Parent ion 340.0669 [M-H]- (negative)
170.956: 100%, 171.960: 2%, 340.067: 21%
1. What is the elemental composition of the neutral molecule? C14H20BrN3O2
2. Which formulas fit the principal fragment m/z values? 170.956 C5H4BrN2-
3. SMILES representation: CC1(C)CC(NC(=O)Nc2ccncc2Br)C(C)(C)O1
4. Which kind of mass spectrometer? Bruker timsTOF Pro 2
5. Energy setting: 20 eV
6. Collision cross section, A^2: 175.3
